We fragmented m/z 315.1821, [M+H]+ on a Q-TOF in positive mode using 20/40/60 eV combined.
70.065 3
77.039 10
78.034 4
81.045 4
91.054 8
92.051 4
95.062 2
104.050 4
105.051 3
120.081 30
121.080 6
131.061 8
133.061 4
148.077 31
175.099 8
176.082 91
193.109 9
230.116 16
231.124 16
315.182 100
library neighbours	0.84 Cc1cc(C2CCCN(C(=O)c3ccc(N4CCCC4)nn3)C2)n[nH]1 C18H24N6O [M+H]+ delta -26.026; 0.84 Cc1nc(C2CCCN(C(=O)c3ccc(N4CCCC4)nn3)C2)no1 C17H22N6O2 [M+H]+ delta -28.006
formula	C17H22N4O2
precursor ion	C17H23N4O2+
smiles	C#CC(NC(=O)c1ccc(N2CCCC2)nn1)C1CCOCC1
name	N-[1-(oxan-4-yl)prop-2-yn-1-yl]-6-(pyrrolidin-1-yl)pyridazine-3-carboxamide
